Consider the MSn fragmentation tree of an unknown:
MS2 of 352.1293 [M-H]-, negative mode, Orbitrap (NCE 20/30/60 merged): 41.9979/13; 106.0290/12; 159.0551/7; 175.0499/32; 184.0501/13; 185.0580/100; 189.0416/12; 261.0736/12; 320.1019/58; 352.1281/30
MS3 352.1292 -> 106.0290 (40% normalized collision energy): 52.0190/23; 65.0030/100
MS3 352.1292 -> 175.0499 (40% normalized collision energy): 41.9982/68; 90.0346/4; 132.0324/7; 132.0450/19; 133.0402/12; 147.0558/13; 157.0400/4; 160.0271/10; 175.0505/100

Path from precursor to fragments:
C19H18N3O4- -(C10H11NO2)-> C9H7N2O2-
Formula	C19H19N3O4
Smiles	Cc1noc2nc(C)cc(C(=O)NC(Cc3ccccc3)C(=O)OC)c12
